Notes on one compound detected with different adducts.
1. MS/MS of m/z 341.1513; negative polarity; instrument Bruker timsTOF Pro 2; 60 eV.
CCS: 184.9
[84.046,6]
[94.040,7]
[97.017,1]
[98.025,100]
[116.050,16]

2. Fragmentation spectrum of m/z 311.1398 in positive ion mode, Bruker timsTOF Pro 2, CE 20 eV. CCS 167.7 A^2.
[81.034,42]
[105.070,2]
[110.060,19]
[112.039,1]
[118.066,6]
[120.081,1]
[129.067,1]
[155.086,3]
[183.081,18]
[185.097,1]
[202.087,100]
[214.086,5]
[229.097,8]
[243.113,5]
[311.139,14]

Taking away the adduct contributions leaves 342.1586 from 341.1513 as [M-H]-; 342.1587 from 311.1398 as [M+H-CH3OH]+.
Chemical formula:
C19H22N2O4
Fragment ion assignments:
from the [M-H]- precursor, 116.050 C8H6N-; 98.025 C4H4NO2-; 84.046 C4H6NO-
Structure, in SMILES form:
c1ccc(COC)c(CNC(=O)C2CC(=O)N(Cc3ccco3)C2)c1
Assigned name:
1-[(furan-2-yl)methyl]-N-{[2-(methoxymethyl)phenyl]methyl}-5-oxopyrrolidine-3-carboxamide
